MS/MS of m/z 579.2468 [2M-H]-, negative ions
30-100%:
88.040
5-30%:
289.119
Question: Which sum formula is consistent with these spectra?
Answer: C15H18N2O4
Question: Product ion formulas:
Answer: 289.119 C15H17N2O4-, 88.040 C3H6NO2-
Question: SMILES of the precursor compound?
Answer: CC(NC(=O)Cc1ccc(N2CCCC2=O)cc1)C(=O)O
Question: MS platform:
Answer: Bruker timsTOF Pro 2
Question: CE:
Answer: 60 eV
Question: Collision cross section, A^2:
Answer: 226.9
